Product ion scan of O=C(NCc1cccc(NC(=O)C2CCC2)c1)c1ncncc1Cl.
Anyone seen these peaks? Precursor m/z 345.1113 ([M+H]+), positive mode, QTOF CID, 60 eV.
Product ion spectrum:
77.040 165 C6H5+
79.055 150 C6H7+
91.055 99 C7H7+
105.071 104
106.066 999 C7H8N+
107.050 70
115.055 186
117.058 182 C8H7N+
117.071 87
118.066 99 C8H8N+
128.062 73
130.066 111 C9H8N+
131.074 86 C9H9N+
132.045 36 C8H6NO+
132.082 214 C9H10N+
142.066 87 C10H8N+
144.082 57 C10H10N+
146.061 45 C9H8NO+
160.077 179 C10H10NO+
188.109 52 C12H14NO+
